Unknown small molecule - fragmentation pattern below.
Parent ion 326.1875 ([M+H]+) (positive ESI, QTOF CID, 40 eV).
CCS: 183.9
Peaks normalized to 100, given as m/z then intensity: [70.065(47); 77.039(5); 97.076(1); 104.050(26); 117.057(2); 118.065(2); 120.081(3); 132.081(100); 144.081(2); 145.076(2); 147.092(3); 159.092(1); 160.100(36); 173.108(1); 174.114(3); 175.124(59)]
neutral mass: 325.1790
precursor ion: C19H24N3O2+
fragments: 175.124 C11H15N2+, 160.100 C10H12N2+, 132.081 C9H10N+, 120.081 C8H10N+, 104.050 C7H6N+, 77.039 C6H5+, 70.065 C4H8N+
diagnostic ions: 77.039 = phenyl
formula: C19H23N3O2
rdbe: 10
groups: amide; methoxy; tertiary amine; aniline nitrogen; benzene ring; piperazine
smiles: C1CN(c2ccccc2)CCN1CC(=O)Nc1ccccc1OC
